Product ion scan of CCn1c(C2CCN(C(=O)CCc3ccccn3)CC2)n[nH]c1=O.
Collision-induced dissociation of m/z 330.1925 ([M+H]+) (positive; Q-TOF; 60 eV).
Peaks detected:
> 77.0391|2% (C6H5+)
> 78.0340|16% (C5H4N+)
> 106.0656|100% (C7H8N+)
> 134.0610|26% (C8H8NO+)
Collision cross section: 182.2
